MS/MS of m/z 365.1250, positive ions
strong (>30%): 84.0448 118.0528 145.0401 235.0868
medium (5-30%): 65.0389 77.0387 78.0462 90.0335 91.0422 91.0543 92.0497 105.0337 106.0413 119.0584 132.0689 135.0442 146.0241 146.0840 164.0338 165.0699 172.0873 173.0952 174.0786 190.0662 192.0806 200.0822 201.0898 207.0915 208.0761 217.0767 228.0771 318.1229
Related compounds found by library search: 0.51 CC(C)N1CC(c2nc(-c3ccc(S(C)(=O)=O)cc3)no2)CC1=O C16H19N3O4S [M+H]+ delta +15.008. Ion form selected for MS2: [M+H]+. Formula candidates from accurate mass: C16H25FO4S2 (-0.3 ppm), C19H16N4O4 (+1.6 ppm), C12H13F5N8 (-1.7 ppm); 113 CHNOPSFCl formulas within 10 ppm. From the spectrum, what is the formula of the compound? C19H16N4O4. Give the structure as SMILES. Cc1cc(=O)[nH]c(-c2cccc(NC(=O)c3cccc(C)c3[N+](=O)[O-])c2)n1. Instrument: Bruker timsTOF Pro 2. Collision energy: 60 eV. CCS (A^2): 190.5.
